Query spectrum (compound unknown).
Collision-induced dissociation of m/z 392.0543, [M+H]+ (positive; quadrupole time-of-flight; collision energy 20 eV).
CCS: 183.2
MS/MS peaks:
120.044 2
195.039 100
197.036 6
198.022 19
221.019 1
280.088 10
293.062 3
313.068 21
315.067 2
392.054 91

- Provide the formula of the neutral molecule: C17H14FN3O3S2
- Annotated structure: CS(=O)(=O)Nc1ccccc1C(=O)Nc1nc(-c2ccccc2F)cs1
